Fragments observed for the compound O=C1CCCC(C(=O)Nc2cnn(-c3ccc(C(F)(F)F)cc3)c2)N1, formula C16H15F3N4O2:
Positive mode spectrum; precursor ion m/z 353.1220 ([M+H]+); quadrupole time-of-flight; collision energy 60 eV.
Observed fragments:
238.0601 8 C13H8N3O2+
228.0745 6 C10H9F3N3+
211.0486 17 C10H6F3N2+
201.0647 18
199.0480 6
191.0415 11 C10H5F2N2+
184.0461 7
184.0374 33
181.0576 37
174.0528 85
172.0374 33
166.0493 5
159.0794 10
154.0471 23
145.0266 35 C7H4F3+
132.0689 23
131.0628 11
127.0372 6
98.0605 100 C5H8NO+
70.0665 20 C4H8N+
Ion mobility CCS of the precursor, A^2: 191.1
